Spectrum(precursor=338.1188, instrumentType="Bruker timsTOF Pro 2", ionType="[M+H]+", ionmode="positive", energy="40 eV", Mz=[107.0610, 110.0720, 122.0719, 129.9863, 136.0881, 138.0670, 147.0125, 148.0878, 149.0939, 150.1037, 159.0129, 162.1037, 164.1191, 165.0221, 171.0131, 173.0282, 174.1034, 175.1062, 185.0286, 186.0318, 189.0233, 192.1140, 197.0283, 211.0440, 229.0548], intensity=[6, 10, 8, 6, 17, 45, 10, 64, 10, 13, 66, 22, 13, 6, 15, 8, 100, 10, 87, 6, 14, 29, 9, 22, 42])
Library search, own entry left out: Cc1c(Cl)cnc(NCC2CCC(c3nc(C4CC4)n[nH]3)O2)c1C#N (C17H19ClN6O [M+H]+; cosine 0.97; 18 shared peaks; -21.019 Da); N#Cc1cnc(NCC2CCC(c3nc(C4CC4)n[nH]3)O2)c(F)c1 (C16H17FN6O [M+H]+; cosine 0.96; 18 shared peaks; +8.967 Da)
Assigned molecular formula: C15H17ClFN5O
What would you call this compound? 5-chloro-N-{[(2R,5S)-5-(3-cyclopropyl-1H-1,2,4-triazol-5-yl)oxolan-2-yl]methyl}-3-fluoropyridin-2-amine
Which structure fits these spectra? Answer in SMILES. Fc1cc(Cl)cnc1NCC1CCC(c2nc(C3CC3)n[nH]2)O1
